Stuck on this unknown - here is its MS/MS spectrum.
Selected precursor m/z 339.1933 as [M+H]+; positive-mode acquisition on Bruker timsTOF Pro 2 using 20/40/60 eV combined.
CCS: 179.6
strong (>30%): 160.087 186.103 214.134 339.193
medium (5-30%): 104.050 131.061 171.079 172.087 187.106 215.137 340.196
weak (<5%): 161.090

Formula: C18H22N6O
Smiles: CNC(=O)c1ccn(C2CCCN(c3cc(C)nc(C)c3C#N)C2)n1
Name: 1-[1-(3-cyano-2,6-dimethylpyridin-4-yl)piperidin-3-yl]-N-methyl-1H-pyrazole-3-carboxamide
